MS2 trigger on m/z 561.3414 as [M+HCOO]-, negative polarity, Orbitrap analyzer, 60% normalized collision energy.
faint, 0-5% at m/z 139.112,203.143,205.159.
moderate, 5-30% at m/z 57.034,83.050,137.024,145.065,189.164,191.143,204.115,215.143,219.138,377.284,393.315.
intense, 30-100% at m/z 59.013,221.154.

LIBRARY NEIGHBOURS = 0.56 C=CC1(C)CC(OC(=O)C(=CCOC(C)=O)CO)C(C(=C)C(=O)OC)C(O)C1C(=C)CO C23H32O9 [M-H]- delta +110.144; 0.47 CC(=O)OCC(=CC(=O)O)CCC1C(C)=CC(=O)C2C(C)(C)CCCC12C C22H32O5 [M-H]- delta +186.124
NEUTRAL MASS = 516.3451
FORMULA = C31H48O6
DIAGNOSTIC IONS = 59.013 = acetate or sugar cross-ring ion
CLASS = Steroids and steroid derivatives / Steroid esters
SMILES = CC(=O)OC1CC2(C)C(CC(O)C3C4(C)CCC(O)C(C)C4CCC32C)C1=C(CCC=C(C)C)C(=O)O
NAME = fusidic acid
REPORTED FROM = Escherichia coli
